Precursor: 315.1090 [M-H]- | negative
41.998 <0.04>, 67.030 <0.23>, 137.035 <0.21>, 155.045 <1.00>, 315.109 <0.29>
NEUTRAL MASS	316.1172
FORMULA	C15H16N4O4
FRAGMENTS	155.045 C6H7N2O3-, 137.035 C6H5N2O2-, 67.030 C3H3N2-, 41.998 CNO-
DIAGNOSTIC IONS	41.998 = cyanate
GROUPS	amide; imide; furan; pyrazole
SMILES	O=C(CN1C(=O)CCC1=O)NCC(c1ccco1)n1cccn1
INSTRUMENT	Orbitrap ID-X
COLLISION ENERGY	NCE 20%
